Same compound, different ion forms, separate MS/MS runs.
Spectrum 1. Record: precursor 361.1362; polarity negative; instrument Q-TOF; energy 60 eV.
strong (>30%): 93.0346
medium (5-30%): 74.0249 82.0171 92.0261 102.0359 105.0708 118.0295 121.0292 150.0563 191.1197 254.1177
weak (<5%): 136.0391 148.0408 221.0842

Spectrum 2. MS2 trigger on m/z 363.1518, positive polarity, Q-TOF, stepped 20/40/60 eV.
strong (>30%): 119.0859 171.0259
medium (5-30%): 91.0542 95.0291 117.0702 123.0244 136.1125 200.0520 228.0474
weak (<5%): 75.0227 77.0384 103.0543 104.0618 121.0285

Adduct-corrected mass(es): 362.1435 from 361.1362 as [M-H]-, 362.1445 from 363.1518 as [M+H]+.
Q: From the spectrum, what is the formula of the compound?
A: C19H20F2N2O3
Q: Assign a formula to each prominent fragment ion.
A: from the [M+H]+ precursor, 171.0259 C8H5F2O2+, 123.0244 C7H4FO+, 119.0859 C9H11+, 95.0291 C6H4F+, 91.0542 C7H7+
Q: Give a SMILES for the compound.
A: CCc1ccc(CNC(=O)CNC(=O)c2ccccc2OC(F)F)cc1
